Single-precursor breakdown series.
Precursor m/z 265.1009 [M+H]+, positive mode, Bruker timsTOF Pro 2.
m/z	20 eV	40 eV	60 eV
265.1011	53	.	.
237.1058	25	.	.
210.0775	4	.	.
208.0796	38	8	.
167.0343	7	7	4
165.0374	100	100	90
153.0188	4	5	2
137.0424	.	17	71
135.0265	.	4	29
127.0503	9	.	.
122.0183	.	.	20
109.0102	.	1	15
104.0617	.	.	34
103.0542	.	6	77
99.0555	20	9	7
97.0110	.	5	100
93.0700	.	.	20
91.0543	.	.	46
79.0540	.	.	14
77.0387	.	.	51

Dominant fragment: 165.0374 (C9H9OS+) at low energy, 97.0110 (C5H5S+) at high energy.
Formula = C13H16N2O2S
Smiles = C1C(=O)NCCN1C(=O)c1csc2c1CCCC2
